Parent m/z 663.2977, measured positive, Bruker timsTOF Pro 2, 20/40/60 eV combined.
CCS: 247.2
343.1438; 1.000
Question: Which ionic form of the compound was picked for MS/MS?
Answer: [2M+Na]+
Question: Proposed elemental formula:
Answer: C17H21FN2O3
